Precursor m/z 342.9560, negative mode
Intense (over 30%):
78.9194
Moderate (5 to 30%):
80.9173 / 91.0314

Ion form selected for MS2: [M-H]-
Proposed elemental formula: C12H10BrFN2O2S
What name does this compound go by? N-(3-bromopyridin-2-yl)-1-(3-fluorophenyl)methanesulfonamide
Structural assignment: c1ccnc(NS(=O)(=O)Cc2cccc(F)c2)c1Br
MS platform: Bruker timsTOF Pro 2
Collision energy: 60 eV
Collision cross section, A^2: 163.4
